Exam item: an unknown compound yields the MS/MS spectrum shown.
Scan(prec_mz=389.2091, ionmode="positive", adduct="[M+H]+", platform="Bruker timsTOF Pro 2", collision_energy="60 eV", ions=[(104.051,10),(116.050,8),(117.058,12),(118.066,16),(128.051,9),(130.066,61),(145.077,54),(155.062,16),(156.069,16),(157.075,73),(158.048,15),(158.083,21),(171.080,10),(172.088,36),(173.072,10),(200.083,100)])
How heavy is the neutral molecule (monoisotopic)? 388.2012. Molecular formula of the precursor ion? C22H25N6O+. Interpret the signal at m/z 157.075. C10H9N2+. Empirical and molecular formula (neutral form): C22H24N6O. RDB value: 14. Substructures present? urea; benzene ring; pyrrolidine; pyrazole. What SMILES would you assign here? c1cccc(-n2ncc(NC(=O)N3C4C=C(c5ccnn5C)CC3CC4)c2C)c1.
